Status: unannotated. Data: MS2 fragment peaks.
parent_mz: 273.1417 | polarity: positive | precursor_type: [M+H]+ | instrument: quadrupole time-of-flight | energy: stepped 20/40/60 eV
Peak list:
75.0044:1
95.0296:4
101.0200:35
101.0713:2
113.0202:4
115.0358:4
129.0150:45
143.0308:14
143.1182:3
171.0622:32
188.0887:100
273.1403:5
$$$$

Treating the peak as [M+H]+ leaves a neutral of 273.1417 - 1.0073 = 272.1344 Da.
18 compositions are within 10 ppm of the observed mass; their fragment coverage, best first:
C13H18F2N2O2 +2.9 ppm, 100%
C8H16N8O3 -0.4 ppm, 62%
C6H15F3N8O +8.6 ppm, 61%
C8H19ClF2N6 +6.0 ppm, 37%
C16H17FN2O +7.1 ppm, 3%
Annotation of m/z 95.0296 as C6H4F+ requires C13H18F2N2O2; C8H16N8O3 cannot supply it.
The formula C13H18F2N2O2 best accounts for the observed fragments, at +2.9 ppm and RDBE 5.
Fragment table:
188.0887 C9H12F2NO+, loss of C4H7NO
171.0622 C9H9F2O+, loss of C4H10N2O
143.0308 C7H5F2O+, loss of C6H14N2O
129.0150 C6H3F2O+, loss of C7H16N2O
115.0358 C6H5F2+, loss of C7H14N2O2
113.0202 C6H3F2+, loss of C7H16N2O2
101.0200 C5H3F2+, loss of C8H16N2O2
Possible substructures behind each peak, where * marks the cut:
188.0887 *NC(C)COc1ccc(F)cc1F
171.0622 *C(C)COc1ccc(F)cc1F
143.0308 *COc1ccc(F)cc1F
129.0150 *Oc1ccc(F)cc1F
Output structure CC(C)NC(=O)NC(C)COc1ccc(F)cc1F, formula C13H18F2N2O2.
